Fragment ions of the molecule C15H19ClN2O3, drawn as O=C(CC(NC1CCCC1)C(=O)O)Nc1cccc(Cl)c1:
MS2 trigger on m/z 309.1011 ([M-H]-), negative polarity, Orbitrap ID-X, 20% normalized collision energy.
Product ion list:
- strong (30-100%): 182.081 [C9H12NO3-] 224.011 [C10H7ClNO3-] 309.100 [C15H18ClN2O3-]
- medium (5-30%): 126.011 [C6H5ClN-] 180.021 [C9H7ClNO-] 291.090 [C15H16ClN2O2-]
- weak (0-5%): 110.097 [C7H12N-] 140.071 [C7H10NO2-] 249.079 [C13H14ClN2O-] 265.109 [C14H18ClN2O-]
